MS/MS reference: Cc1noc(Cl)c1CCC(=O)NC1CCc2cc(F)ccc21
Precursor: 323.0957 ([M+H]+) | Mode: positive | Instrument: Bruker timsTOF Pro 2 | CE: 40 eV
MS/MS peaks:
109.0454 4
111.0552 4
115.0545 12
133.0451 8
135.0608 100
Collision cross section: 170.1
